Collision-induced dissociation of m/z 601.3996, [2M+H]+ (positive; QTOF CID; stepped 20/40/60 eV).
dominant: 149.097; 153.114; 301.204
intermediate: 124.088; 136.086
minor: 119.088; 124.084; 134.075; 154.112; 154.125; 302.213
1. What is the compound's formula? C17H24N4O
2. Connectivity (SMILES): COc1ccc(C)cc1C(C)NCc1nnc(C2CC2)n1C
3. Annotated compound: [(5-cyclopropyl-4-methyl-4H-1,2,4-triazol-3-yl)methyl][1-(2-methoxy-5-methylphenyl)ethyl]amine
